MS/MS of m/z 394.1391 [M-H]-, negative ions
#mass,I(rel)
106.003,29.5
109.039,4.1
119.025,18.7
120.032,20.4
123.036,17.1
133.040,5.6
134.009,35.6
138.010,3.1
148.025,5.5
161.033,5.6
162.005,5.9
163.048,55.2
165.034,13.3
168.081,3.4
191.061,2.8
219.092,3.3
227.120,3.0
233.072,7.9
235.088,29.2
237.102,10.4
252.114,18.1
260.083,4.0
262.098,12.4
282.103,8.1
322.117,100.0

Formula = C19H20F3N3O3
Fragments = 252.114 C15H14N3O-; 163.048 C6H6F3N2-; 134.009 C4HF3N2-; 120.032 C6H4N2O-; 119.025 C6H3N2O-
Smiles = CCn1ncc(C(=O)N2CCC(C(=O)O)(c3ccccc3)CC2)c1C(F)(F)F
Instrument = Bruker timsTOF Pro 2
Collision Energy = 60 eV
Ccs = 210.9
